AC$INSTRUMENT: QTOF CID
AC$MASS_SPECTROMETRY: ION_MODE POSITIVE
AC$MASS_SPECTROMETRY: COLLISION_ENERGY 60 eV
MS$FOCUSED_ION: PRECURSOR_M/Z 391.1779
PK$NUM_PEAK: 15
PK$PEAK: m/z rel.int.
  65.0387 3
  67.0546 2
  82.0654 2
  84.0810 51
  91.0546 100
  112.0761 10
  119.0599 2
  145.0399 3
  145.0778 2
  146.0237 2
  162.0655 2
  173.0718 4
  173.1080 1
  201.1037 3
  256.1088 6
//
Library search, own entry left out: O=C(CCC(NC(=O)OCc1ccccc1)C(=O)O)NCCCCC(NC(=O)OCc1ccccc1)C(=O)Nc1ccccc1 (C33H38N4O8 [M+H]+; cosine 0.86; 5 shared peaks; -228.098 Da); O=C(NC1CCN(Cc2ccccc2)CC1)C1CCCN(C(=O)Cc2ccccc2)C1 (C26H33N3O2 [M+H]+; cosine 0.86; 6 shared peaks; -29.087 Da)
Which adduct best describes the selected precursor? [M+H]+
Molecule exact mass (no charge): 390.1692
Which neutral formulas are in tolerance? C13H31ClN4O5S (+0.7 ppm), C22H22N4O3 (+3.7 ppm), C18H28ClFN2O4 (-3.9 ppm), C19H26N4O3S (-5.0 ppm), C10H27ClN8O6 (-9.2 ppm); 109 CHNOPSFCl formulas within 10 ppm
Which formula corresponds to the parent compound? C22H22N4O3
Major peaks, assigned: 256.1088 C14H14N3O2+; 173.0718 C10H9N2O+; 112.0761 C6H10NO+; 91.0546 C7H7+; 84.0810 C5H10N+
What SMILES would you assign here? NC(=O)c1ccc(-c2noc(C3CCCN(C(=O)Cc4ccccc4)C3)n2)cc1
